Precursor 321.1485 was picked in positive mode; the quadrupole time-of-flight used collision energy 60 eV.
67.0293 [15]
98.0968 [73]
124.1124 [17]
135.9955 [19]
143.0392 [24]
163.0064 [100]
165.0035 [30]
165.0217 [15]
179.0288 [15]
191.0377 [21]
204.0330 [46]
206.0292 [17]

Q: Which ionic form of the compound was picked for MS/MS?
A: [M+H]+
Q: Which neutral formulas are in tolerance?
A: C19H22F2S (+0.6 ppm), C16H21ClN4O (+2.6 ppm), C11H21FN6O2S (-5.8 ppm); 44 CHNOPSFCl formulas within 10 ppm
Q: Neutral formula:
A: C16H21ClN4O
Q: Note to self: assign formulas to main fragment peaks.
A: 204.0330 C10H7ClN3+; 191.0377 C10H8ClN2+; 165.0217 C8H6ClN2+; 163.0064 C8H4ClN2+; 124.1124 C8H14N+; 98.0968 C6H12N+; 67.0293 C3H3N2+
Q: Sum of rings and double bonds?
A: 8
Q: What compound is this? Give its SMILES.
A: N(c1cnc2cc(Cl)ccc2n1)C(CO)CN1CCCCC1
Q: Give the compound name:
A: 2-[(6-chloroquinoxalin-2-yl)amino]-3-(piperidin-1-yl)propan-1-ol
